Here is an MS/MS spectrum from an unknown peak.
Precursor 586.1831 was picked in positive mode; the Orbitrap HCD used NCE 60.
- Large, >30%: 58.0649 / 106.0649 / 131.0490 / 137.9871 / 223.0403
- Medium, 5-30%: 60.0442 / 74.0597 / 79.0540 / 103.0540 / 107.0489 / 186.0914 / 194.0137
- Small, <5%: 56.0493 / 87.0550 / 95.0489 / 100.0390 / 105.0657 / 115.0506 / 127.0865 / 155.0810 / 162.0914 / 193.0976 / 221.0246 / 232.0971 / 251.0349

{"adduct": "[M+H]+", "formula": "C25H33Cl2N5O7", "smiles": "CCC1NC(=O)C2C(Cl)C(Cl)CN2C(=O)C(C(C)O)NC(=O)CC(c2ccccc2)NC(=O)C(CO)NC1=O", "name": "Astin A"}
